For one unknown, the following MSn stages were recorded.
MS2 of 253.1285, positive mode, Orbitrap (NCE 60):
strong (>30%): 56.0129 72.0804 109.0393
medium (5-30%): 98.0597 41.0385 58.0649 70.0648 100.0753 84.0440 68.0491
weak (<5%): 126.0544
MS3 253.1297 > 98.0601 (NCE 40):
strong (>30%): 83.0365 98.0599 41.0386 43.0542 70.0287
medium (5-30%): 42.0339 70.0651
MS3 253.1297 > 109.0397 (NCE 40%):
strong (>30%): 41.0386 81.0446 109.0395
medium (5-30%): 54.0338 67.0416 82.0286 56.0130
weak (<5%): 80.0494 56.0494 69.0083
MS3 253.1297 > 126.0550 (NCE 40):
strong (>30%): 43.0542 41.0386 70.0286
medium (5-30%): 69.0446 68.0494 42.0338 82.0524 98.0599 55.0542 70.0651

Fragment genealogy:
C11H17N4O3+ -(C6H9N3O2)-> C5H8NO+
C11H17N4O3+ -(C6H12N2O2)-> C5H5N2O+
C11H17N4O3+ -(C5H9N3O)-> C6H8NO2+
How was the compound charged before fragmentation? [M+H]+. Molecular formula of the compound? C11H16N4O3. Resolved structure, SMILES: CC1CN(C(N)=O)CC(c2nc(C3CC3)no2)O1.
